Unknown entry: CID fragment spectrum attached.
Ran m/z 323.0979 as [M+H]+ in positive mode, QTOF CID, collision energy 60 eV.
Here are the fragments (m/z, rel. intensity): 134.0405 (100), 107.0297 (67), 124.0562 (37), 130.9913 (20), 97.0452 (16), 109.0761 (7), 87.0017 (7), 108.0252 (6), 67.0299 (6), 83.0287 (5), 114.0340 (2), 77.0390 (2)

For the [M+H]+ case the neutral comes to 323.0979 - 1.0073 = 322.0906 Da.
Accurate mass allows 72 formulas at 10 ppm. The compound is C14H15FN4O2S (+2.0 ppm, 9 rings plus double bonds).
Assigned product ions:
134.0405 C8H5FN+, loss of C6H11N3O2S
130.9913 C3H3N2O2S+, loss of C11H13FN2
124.0562 C7H7FN+, loss of C7H9N3O2S
107.0297 C7H4F+, loss of C7H12N4O2S
97.0452 C6H6F+, loss of C8H10N4O2S
The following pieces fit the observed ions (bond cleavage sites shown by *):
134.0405 *C(C#N)c1ccccc1F
130.9913 *n1cnc(S(*)(=O)=O)c1
124.0562 *NC(*)c1ccccc1F
107.0297 *C(*)c1ccccc1F
Structure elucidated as CC(C)n1cnc(S(=O)(=O)NC(C#N)c2ccccc2F)c1; its formula is C14H15FN4O2S.
